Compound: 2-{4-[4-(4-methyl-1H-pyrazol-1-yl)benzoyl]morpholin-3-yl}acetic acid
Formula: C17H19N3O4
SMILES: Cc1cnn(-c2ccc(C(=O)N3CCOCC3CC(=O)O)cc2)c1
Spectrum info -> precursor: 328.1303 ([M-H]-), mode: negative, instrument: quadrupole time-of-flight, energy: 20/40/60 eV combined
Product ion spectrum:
157.0775  28% (C10H9N2-), 199.0880  15% (C12H11N2O-), 201.0658  3%, 226.0972  16% (C13H12N3O-), 284.1390  100% (C16H18N3O2-), 328.1301  49% (C17H18N3O4-)
